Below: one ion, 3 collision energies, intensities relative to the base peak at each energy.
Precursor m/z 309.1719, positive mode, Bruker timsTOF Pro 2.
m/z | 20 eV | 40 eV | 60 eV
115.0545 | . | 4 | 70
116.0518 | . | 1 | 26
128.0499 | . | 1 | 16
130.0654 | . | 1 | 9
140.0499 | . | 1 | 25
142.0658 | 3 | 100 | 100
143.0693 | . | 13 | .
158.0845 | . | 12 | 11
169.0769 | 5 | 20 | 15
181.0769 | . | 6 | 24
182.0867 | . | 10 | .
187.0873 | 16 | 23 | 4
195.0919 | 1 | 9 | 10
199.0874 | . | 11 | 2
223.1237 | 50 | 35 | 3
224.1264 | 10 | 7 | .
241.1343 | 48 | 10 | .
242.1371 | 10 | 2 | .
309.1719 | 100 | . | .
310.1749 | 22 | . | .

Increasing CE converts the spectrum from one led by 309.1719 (C18H21N4O+) to one led by 142.0658 (C10H8N+).
Ionized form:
[M+H]+
Write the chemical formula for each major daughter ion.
241.1343 C15H17N2O+, 223.1237 C15H15N2+, 199.0874 C12H11N2O+, 195.0919 C13H11N2+, 187.0873 C11H11N2O+, 181.0769 C12H9N2+, 169.0769 C11H9N2+, 158.0845 C10H10N2+
Molecular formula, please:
C18H20N4O
Identify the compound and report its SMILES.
OCc1cc2ccccc2nc1N1CCC(n2cccn2)CC1
